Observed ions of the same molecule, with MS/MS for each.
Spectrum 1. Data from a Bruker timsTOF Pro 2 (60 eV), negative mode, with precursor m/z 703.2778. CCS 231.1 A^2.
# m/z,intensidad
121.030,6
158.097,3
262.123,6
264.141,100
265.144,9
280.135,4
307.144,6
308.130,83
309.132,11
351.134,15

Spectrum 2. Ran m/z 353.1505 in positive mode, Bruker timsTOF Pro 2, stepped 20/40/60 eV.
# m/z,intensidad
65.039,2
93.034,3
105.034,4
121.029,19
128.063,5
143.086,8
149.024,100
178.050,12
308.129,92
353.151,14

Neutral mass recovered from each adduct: 352.1425 from 703.2778 as [2M-H]-, 352.1432 from 353.1505 as [M+H]+.
Write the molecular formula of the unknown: C20H20N2O4. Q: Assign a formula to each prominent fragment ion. from the [2M-H]- precursor, 351.134 C20H19N2O4-; 308.130 C19H18NO3-; 264.141 C18H18NO-; 262.123 C18H16NO-; 121.030 C7H5O2-. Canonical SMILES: NC(=O)C1(c2ccccc2)CCN(C(=O)c2ccc(C(=O)O)cc2)CC1.
